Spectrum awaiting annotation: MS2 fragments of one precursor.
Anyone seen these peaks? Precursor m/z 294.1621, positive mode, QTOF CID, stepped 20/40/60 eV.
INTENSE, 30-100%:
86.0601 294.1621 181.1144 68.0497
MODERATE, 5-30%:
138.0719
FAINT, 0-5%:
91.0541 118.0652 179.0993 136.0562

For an [M+H]+ ion, the uncharged species has mass 294.1621 - 1.0073 = 293.1548 Da.
15 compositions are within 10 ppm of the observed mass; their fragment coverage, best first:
C15H20FN3O2 +3.0 ppm, 100%
C8H17F2N9O +8.2 ppm, 99%
C10H23N5O3S +9.1 ppm, 99%
C10H18F3N7 -9.4 ppm, 99%
Fragment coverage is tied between C15H20FN3O2 and C10H18F3N7; the assignment is C15H20FN3O2 (+3.0 ppm, RDBE 7).
Main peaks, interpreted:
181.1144 C10H14FN2+, loss of C5H7NO2
138.0719 C8H9FN+, loss of C7H12N2O2
86.0601 C4H8NO+, loss of C11H13FN2O
68.0497 C4H6N+, loss of C11H15FN2O2
Product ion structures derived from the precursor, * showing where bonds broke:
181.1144 *N1CCN(c2ccccc2F)CC1
86.0601 *C1CC(O)CN1
68.0497 *C1CNC(*)C1
Everything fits O=C(C1CC(O)CN1)N1CCN(c2ccccc2F)CC1, a C15H20FN3O2 molecule.
